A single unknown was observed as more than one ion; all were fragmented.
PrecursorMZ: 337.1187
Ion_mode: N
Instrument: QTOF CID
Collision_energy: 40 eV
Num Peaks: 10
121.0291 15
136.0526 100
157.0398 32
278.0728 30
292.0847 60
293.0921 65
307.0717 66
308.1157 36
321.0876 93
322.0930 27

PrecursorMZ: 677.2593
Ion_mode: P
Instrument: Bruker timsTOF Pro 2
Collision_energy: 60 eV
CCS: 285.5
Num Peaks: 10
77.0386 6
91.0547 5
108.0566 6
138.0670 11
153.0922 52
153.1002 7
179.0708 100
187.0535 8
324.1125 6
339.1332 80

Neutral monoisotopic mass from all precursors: 338.1260 from 337.1187 as [M-H]-; 338.1260 from 677.2593 as [2M+H]+.
FORMULA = C19H18N2O4
FRAGMENTS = from the [M-H]- precursor, 321.0876 C18H13N2O4-, 307.0717 C17H11N2O4-, 293.0921 C17H13N2O3-, 292.0847 C17H12N2O3-, 136.0526 C8H8O2-
SMILES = COc1cc(C(=O)Nc2ccc(-c3cnco3)cc2)cc(OC)c1C
NAME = 3,5-dimethoxy-4-methyl-N-[4-(1,3-oxazol-5-yl)phenyl]benzamide
